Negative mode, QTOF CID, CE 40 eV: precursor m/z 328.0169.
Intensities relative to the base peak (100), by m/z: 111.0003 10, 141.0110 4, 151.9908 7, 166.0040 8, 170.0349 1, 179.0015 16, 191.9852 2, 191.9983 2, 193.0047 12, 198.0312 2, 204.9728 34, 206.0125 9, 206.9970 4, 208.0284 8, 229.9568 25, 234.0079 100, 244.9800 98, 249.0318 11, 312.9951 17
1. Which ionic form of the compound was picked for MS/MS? [M-H]-
2. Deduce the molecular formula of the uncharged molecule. C12H12ClN3O4S
3. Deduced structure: COc1cnc(NS(=O)(=O)c2ccc(OC)c(Cl)c2)nc1
4. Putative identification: 3-chloro-4-methoxy-N-(5-methoxypyrimidin-2-yl)benzene-1-sulfonamide
